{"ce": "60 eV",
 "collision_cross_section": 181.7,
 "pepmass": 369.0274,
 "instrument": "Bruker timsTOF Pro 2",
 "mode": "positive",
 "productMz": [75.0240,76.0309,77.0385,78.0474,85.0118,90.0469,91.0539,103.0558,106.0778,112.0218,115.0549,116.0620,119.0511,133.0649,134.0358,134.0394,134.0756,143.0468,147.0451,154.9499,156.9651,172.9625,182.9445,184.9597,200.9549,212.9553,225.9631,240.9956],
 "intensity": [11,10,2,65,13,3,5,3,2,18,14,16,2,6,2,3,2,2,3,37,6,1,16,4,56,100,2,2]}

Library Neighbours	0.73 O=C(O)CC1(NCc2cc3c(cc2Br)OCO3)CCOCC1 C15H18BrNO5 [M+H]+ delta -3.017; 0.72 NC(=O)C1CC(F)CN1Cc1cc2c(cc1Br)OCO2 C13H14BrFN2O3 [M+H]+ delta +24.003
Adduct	[M+H]+
Formula	C15H17BrN2O2S
Fragments	212.9553 C8H6BrO2+, 200.9549 C7H6BrO2+, 154.9499 C6H4Br+
Diagnostic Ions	91.0539 = benzyl/tropylium
Smiles	Cc1ncsc1CNCc1cc(Br)c2c(c1)OCCCO2
